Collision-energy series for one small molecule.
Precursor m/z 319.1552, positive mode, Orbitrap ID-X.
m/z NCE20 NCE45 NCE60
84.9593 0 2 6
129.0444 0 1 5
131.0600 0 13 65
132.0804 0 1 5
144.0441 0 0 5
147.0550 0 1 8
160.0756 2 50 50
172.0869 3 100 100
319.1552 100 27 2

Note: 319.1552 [C19H19N4O+] is the top peak at low CE, replaced by 172.0869 [C10H10N3+] once the energy is high.
adduct: [M+H]+
fragments: 172.0869 C10H10N3+, 160.0756 C10H10NO+, 131.0600 C8H7N2+
formula: C19H18N4O
smiles: O=c1cccc2n1CC1CC2CN(c2cnc3ccccc3n2)C1
